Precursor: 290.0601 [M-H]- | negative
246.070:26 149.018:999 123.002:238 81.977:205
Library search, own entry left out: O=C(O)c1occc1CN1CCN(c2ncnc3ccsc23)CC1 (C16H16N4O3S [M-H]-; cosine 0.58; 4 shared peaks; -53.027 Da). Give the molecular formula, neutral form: C13H13N3O3S. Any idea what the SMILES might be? Cc1nsc2ncc(C(=O)N3CCC(C(=O)O)C3)cc12. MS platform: Bruker timsTOF Pro 2. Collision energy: 40 eV. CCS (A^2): 165.2.
